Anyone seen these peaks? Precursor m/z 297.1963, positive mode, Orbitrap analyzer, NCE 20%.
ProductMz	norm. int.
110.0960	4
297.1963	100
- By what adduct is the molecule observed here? [M+H]+
- Proposed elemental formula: C19H24N2O
- Annotate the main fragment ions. 110.0960 C7H12N+
- Annotated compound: Palonosetron
- Elucidated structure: O=C1c2cccc3c2C(CCC3)CN1C1CN2CCC1CC2
